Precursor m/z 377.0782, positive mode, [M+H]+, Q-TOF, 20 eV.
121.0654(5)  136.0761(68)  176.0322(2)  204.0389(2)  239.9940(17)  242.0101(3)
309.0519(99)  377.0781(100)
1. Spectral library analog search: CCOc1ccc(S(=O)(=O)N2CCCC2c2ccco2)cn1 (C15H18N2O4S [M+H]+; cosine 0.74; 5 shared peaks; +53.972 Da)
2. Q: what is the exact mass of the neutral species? 376.0705
3. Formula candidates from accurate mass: C15H15F3N2O4S (+1.2 ppm), C14H14F2N2O8 (-2.4 ppm), C10H11ClF2N10O2 (-3.7 ppm), C12H22ClFN2O4S2 (+4.2 ppm); 177 CHNOPSFCl formulas within 10 ppm
4. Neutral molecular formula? C15H15F3N2O4S
5. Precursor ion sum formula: C15H16F3N2O4S+
6. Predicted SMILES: n1cc(S(=O)(=O)N2CCCC2c2ccco2)ccc1OCC(F)(F)F
